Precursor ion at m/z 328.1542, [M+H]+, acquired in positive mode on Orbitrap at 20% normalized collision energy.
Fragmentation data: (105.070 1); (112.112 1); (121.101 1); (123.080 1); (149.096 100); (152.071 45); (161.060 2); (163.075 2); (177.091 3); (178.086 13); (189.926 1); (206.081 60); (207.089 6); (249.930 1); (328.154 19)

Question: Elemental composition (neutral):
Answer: C19H21NO4
Question: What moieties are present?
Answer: amide, benzene ring
Question: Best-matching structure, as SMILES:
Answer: Cc1cc(C)cc(OC(C)C(=O)Nc2ccc3c(c2)OCCO3)c1
